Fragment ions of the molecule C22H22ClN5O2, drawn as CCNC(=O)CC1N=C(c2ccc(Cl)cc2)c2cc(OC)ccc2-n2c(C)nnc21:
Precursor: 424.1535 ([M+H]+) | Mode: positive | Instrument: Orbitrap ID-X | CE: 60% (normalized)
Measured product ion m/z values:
109.050, 31; 137.015, 28; 201.089, 20; 242.060, 21; 268.052, 30 = C16H11ClNO+; 269.047, 65;
270.067, 37 = C16H13ClNO+; 275.106, 13; 285.079, 64 = C16H14ClN2O+; 295.073, 54; 302.116, 30 = C15H17ClN5+; 310.074, 71 = C17H13ClN3O+;
311.082, 45; 323.067, 19; 337.085, 100 = C18H14ClN4O+; 338.092, 14
